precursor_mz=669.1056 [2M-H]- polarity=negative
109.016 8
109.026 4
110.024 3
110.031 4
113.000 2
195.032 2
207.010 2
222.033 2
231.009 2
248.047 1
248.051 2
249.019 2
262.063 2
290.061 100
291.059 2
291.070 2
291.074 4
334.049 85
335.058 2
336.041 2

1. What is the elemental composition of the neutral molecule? C16H14ClNO5
2. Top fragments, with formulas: 334.049 C16H13ClNO5-, 110.024 C5H4NO2-
3. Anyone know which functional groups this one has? carboxylic acid, amide, benzene ring, furan, aryl chloride
4. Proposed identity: 5-[(8-chloro-2,3,4,5-tetrahydro-1-benzoxepin-5-yl)carbamoyl]furan-2-carboxylic acid
5. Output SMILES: O=C(O)c1ccc(C(=O)NC2CCCOc3cc(Cl)ccc32)o1
6. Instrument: Bruker timsTOF Pro 2
7. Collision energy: 20/40/60 eV combined
8. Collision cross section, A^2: 257.1
